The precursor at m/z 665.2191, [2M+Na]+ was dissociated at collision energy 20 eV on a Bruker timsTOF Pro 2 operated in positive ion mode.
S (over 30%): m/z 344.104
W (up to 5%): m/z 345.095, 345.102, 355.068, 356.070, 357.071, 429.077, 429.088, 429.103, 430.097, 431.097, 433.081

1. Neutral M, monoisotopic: 321.1147
2. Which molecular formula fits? C15H19N3O3S
3. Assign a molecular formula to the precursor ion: C30H38N6NaO6S2+
4. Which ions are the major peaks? 344.104 C15H19N3NaO3S+
5. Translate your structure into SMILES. CS(=O)(=O)N1CCN(C(=O)Cn2ccc3ccccc32)CC1
